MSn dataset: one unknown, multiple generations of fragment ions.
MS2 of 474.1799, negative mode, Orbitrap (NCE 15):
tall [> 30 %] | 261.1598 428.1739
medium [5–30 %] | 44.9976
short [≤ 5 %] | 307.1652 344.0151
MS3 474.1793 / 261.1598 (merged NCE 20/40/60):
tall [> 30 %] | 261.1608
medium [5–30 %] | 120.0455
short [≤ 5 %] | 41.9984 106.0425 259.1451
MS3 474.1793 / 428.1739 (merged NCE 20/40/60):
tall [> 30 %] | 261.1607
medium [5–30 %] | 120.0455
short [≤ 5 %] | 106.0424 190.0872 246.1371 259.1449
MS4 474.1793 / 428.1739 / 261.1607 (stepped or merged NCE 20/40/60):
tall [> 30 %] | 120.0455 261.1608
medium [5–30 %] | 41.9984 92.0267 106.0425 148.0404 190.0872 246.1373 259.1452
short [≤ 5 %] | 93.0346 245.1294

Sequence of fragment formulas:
C24H29ClN3O5-, minus C9H8ClNO3 gives C15H21N2O2-
C24H29ClN3O5-, minus CH2O2 gives C23H27ClN3O3-, minus C8H6ClNO gives C15H21N2O2-
Question: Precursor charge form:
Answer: [M+HCOO]-
Question: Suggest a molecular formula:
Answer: C23H28ClN3O3
Question: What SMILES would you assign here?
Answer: C1CN(C(=O)Nc2ccc(C)c(Cl)c2)CCC1(C)C(=O)NCc1cccc(OC)c1
Question: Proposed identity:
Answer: N1-(3-CHLORO-4-METHYLPHENYL)-N4-[(3-METHOXYPHENYL)METHYL]-4-METHYLPIPERIDINE-1,4-DICARBOXAMIDE
